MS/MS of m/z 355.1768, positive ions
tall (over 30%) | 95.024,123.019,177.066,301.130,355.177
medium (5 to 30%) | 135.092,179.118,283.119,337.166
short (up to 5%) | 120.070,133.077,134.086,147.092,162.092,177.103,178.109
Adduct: [M+H]+
Neutral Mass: 354.1692
Candidate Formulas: C19H22N4O3 (+0.9 ppm), C12H19FN10O2 (+5.3 ppm), C13H24F2N4O5 (-5.5 ppm), C15H28ClFN2O4 (-7.5 ppm), C17H21F3N4O (+7.8 ppm); 54 CHNOPSFCl formulas within 10 ppm
Formula: C19H22N4O3
Smiles: O=C(Nc1cccc(N2CCOCC2)c1)c1cnc(OCC2CC2)cn1
Instrument: Bruker timsTOF Pro 2
Collision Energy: 20/40/60 eV combined
Ccs: 200.1
